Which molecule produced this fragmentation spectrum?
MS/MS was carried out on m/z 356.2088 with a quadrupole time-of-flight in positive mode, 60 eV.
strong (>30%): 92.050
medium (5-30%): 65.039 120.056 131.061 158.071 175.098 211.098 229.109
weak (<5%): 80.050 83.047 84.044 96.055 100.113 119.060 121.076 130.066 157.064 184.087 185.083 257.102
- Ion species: [M+H]+
- Formula: C19H25N5O2
- What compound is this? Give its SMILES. C(CC)(CC)N1CC(C(=O)Nc2cnn(Cc3ccccn3)c2)CC1=O
